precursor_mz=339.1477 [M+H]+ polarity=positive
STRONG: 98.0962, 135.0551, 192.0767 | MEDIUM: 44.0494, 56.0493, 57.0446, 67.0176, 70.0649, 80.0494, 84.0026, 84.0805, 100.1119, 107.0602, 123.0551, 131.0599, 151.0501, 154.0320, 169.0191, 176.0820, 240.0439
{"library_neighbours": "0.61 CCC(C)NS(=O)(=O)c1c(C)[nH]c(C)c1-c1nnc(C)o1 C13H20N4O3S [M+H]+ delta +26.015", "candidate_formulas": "C10H23ClN8OS (+0.1 ppm), C13H24FN2O5P (-0.8 ppm), C15H22N4O3S (-2.5 ppm), C12H24Cl2N6O (+4.6 ppm), C13H21F3N4OS (+4.8 ppm); 23 CHNOPSFCl formulas within 5 ppm", "formula": "C15H22N4O3S", "diagnostic_ions": "84.0805 = tetrahydropyridinium (piperidine type)", "smiles": "Cc1nnc(-c2c(C)[nH]c(C)c2S(=O)(=O)N2CCCC(C)C2)o1", "instrument": "Orbitrap ID-X", "collision_energy": "NCE 60"}
